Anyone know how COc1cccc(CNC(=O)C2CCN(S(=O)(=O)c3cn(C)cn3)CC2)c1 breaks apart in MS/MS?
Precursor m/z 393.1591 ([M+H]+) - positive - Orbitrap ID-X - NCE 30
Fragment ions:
83.060,15[C4H7N2+] 110.060,9[C6H8NO+] 113.017,3 121.065,80[C8H9O+] 129.012,5[C4H5N2OS+] 131.027,13 138.091,2[C8H12NO+] 147.022,4[C4H7N2O2S+] 162.033,9[C4H8N3O2S+] 163.017,3 174.033,32[C5H8N3O2S+] 203.118,6[C12H15N2O+] 226.064,2[C9H12N3O2S+] 228.080,100[C9H14N3O2S+] 256.075,89[C10H14N3O3S+] 271.086,7[C10H15N4O3S+] 393.159,26[C18H25N4O4S+].
